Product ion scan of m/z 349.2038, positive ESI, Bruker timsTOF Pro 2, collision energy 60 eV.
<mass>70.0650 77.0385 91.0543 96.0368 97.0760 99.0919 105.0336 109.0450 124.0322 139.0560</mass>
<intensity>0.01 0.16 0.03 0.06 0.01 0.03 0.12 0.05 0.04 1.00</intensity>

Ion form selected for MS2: [M+H]+. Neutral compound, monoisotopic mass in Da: 348.1962. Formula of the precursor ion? C18H26FN4O2+. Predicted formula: C18H25FN4O2. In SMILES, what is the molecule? C1CN(Cc2ccc(OC)c(F)c2)CCN1Cc1nnc(C(C)C)o1. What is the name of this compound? 1-[(3-fluoro-4-methoxyphenyl)methyl]-4-{[5-(propan-2-yl)-1,3,4-oxadiazol-2-yl]methyl}piperazine.
